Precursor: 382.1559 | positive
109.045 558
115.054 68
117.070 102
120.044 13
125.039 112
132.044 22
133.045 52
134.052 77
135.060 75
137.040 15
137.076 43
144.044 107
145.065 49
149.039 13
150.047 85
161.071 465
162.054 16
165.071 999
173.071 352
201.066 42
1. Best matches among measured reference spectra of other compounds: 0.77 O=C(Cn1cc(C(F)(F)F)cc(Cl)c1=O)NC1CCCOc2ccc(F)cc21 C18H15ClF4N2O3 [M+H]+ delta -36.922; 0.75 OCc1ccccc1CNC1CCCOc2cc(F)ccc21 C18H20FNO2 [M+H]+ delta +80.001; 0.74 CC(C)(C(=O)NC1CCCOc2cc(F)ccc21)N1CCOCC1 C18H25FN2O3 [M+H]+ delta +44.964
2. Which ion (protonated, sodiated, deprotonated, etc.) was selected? [M+H]+
3. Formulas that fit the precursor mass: C21H20FN3O3 (-0.6 ppm), C16H21ClFN7O (+1.6 ppm), C16H23F4N3OS (-3.1 ppm); 47 CHNOPSFCl formulas within 5 ppm
4. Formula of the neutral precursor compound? C21H20FN3O3
5. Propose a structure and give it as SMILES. COc1cc2c(cc1F)CCC2NC(=O)Cn1c(C)nc2ccccc2c1=O
6. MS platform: Orbitrap ID-X
7. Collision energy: NCE 60%
